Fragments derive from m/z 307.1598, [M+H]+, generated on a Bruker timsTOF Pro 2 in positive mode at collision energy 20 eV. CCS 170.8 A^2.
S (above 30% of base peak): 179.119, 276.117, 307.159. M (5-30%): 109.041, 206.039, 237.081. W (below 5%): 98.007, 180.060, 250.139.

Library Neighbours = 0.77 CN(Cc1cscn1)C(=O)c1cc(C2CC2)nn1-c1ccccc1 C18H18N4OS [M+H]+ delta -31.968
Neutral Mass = 306.1514
Formula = C15H22N4OS
Fragments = 276.117 C14H18N3OS+; 237.081 C10H13N4OS+; 206.039 C9H8N3OS+; 179.119 C10H15N2O+; 109.041 C5H5N2O+; 98.007 C4H4NS+
Smiles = CCC(CC)n1nc(C(=O)N(C)Cc2cscn2)cc1C
Name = N,5-dimethyl-1-(pentan-3-yl)-N-[(1,3-thiazol-4-yl)methyl]-1H-pyrazole-3-carboxamide
